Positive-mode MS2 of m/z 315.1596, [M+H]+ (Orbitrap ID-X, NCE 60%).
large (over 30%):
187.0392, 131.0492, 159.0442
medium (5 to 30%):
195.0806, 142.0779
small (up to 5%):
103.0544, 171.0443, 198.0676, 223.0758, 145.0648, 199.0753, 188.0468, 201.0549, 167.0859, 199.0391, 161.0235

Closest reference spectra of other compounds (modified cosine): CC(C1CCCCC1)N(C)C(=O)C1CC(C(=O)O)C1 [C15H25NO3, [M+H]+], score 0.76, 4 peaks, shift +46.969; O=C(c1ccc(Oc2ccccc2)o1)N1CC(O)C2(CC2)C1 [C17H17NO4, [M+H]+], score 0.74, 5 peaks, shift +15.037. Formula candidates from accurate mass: C11H24ClFN4O3 (+0.7 ppm), C12H28ClN2O3P (-0.9 ppm), C14H25F3O2S (-1.3 ppm), C19H22O4 (+1.6 ppm); 18 CHNOPSFCl formulas within 5 ppm. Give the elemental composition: C19H22O4. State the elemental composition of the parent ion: C19H23O4+. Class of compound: Phenylpropanoids and polyketides > Coumarins and derivatives > Furanocoumarins. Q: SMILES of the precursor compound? CC(C)=CCc1c2c(cc3ccc(=O)oc13)CC(C(C)(C)O)O2.
